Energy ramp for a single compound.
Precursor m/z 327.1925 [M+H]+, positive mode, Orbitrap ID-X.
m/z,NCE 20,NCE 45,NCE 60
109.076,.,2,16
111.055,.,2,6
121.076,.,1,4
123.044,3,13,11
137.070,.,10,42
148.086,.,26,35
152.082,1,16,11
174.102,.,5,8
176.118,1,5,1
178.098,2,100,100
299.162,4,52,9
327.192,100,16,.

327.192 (C17H23N6O+) rules the low-energy spectrum, and 178.098 (C9H12N3O+) rules the high-energy one.
formula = C17H22N6O
smiles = n1cnc(N2CCN(c3cc(C4CCC4)ncn3)CC2)cc1OC
name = 4-cyclobutyl-6-[4-(6-methoxypyrimidin-4-yl)piperazin-1-yl]pyrimidine
